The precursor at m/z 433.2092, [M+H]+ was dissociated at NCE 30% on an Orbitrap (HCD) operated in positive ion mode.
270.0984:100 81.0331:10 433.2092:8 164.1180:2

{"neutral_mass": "432.2022", "candidate_formulas": "C22H32N4OS2 (+0.4 ppm), C22H24N8O2 (-0.7 ppm), C17H36O10S (-2.3 ppm), C24H33ClN2OS (+4.0 ppm); 74 CHNOPSFCl formulas within 5 ppm", "formula": "C22H24N8O2", "smiles": "O=C(CCc1nnc2ccc(NCc3ccco3)nn12)N1CCN(c2ccccn2)CC1"}
